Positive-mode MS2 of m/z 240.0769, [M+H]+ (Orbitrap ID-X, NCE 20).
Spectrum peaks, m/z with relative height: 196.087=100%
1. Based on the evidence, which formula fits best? C13H9N3O2
2. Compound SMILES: n1(-c2cccnc2C(=O)O)ncc2ccccc21
